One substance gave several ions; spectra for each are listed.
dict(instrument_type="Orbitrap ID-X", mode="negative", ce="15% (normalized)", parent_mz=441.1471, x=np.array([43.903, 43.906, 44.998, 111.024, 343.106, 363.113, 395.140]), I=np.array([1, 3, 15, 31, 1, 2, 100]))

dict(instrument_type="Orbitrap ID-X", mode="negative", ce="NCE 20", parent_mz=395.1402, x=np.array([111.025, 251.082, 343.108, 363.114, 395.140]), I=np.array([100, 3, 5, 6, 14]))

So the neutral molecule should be 396.1489 from 441.1471 as [M+HCOO]-; 396.1475 from 395.1402 as [M-H]-.
formula: C22H21FN2O4
fragments: from the [M+HCOO]- precursor, 395.140 C22H20FN2O4-; 111.024 C9H3-; 44.998 CHO2-
smiles: c12ccccc1c(CC(=O)N1CC(Oc3ccccc3F)CC1C(=O)OC)c[nH]2
